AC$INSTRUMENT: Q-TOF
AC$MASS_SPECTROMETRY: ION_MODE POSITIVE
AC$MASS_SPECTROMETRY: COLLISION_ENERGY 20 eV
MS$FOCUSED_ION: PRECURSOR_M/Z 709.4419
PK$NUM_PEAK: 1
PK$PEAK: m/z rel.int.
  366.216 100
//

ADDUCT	[2M+Na]+
FORMULA	C20H29N3O2
PRECURSOR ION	C40H58N6NaO4+
